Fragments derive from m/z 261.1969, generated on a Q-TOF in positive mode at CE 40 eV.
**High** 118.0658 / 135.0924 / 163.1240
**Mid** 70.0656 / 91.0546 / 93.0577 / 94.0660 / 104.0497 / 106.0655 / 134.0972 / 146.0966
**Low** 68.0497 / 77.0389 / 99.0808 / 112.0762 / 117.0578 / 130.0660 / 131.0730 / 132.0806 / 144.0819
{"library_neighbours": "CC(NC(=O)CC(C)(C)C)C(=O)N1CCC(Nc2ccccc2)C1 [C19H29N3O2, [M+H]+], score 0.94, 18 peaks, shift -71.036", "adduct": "[M+H]+", "formula": "C16H24N2O", "precursor_ion": "C16H25N2O+", "fragments": "163.1240 C10H15N2+; 135.0924 C8H11N2+; 118.0658 C8H8N+", "diagnostic_ions": "70.0656 = pyrrolinium (proline/pyrrolidine immonium)", "smiles": "C1CN(C(=O)CC(C)(C)C)CC1Nc1ccccc1"}
